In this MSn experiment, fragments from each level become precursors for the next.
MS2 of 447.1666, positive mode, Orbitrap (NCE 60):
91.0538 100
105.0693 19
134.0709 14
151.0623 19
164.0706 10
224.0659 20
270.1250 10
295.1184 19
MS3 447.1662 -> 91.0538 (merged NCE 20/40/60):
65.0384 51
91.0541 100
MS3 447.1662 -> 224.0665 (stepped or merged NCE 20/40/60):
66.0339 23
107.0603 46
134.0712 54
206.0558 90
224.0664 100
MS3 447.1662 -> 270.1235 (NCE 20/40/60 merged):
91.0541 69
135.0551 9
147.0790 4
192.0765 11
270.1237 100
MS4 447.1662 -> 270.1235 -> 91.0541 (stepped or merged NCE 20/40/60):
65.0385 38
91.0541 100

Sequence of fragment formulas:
C24H23N4O5+ -(C17H16N4O5)-> C7H7+
C24H23N4O5+ -(C9H7NO3)-> C15H16N3O2+ -(C8H9N3O2)-> C7H7+
1. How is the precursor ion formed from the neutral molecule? [M+H]+
2. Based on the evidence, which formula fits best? C24H22N4O5
3. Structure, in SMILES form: Cn1c(=O)c2cc(C(=O)Nc3ccc4c(c3)OCCO4)n(Cc3ccccc3)c2n(C)c1=O
